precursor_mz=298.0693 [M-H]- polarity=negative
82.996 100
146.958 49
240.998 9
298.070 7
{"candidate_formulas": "C12H17N3O2S2 (+1.2 ppm), C10H14N5O4P (-5.9 ppm), C9H19Cl2N5S (+9.2 ppm); 46 CHNOPSFCl formulas within 10 ppm", "formula": "C12H17N3O2S2", "fragments": "240.998 C8H7N3O2S2-, 146.958 C4H3O2S2-, 82.996 C4H3S-", "smiles": "CC(C)(C)Cc1cc(NS(=O)(=O)c2cccs2)n[nH]1", "instrument": "Bruker timsTOF Pro 2", "collision_energy": "40 eV", "ccs": "168.8"}
